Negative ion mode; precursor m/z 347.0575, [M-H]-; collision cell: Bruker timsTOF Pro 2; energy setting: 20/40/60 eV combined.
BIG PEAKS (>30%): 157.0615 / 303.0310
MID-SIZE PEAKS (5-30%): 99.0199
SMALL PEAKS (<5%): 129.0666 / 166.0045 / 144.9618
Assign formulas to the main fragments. 303.0310 C12H13Cl2N2O3-, 157.0615 C6H9N2O3-. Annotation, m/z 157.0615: C6H9N2O3-. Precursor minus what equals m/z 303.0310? C2H4O. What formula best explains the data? C14H18Cl2N2O4. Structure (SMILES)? CC(O)CNC(=O)C(NC(=O)c1cc(Cl)ccc1Cl)C(C)O.
